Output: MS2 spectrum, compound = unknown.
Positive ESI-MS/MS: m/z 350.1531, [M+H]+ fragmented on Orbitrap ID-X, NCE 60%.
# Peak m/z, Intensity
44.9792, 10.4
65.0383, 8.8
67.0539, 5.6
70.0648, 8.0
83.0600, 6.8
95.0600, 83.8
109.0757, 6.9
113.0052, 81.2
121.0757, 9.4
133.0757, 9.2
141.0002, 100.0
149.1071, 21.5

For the [M+H]+ case the neutral comes to 350.1531 - 1.0073 = 349.1458 Da.
There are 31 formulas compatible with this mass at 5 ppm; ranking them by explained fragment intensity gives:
C17H23N3O3S -0.5 ppm, 100%
C11H24N7O2PS +2.4 ppm, 100%
C14H24FN3O4S -3.8 ppm, 100%
C10H20FN9O2S +3.9 ppm, 100%
Fragment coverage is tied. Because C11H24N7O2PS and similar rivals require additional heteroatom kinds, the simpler C17H23N3O3S is chosen (-0.5 ppm; RDBE 8).
Breaking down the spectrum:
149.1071 C9H13N2+, loss of C8H11NO3S
141.0002 C6H5O2S+, loss of C11H19N3O
133.0757 C8H9N2+, loss of C9H15NO3S
121.0757 C7H9N2+, loss of C10H15NO3S
113.0052 C5H5OS+, loss of C12H19N3O2
95.0600 C5H7N2+, loss of C12H17NO3S
65.0383 C5H5+, loss of C12H19N3O3S
Substructures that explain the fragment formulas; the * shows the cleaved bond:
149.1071 *CCCC(C*)c1cnn(C)c1
141.0002 *c1ccccc1S(*)(=O)=O
95.0600 *C(*)c1cnn(C)c1
Final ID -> CCOc1ccccc1S(=O)(=O)N1CCCC(c2cnn(C)c2)C1 | C17H23N3O3S
The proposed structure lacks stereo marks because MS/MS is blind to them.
